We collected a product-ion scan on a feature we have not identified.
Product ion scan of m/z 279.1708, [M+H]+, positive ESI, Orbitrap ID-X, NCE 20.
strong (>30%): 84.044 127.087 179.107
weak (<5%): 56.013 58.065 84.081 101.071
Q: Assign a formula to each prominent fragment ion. 179.107 C11H15O2+, 127.087 C6H11N2O+, 84.044 C4H6NO+, 58.065 C3H8N+, 56.013 C2H2NO+. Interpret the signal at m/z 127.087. C6H11N2O+. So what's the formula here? C15H22N2O3. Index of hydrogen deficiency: 6. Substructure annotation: methoxy, urea, benzene ring. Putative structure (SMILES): COc1cc(C)c(C(C)NC(=O)N2CCC2)cc1OC.
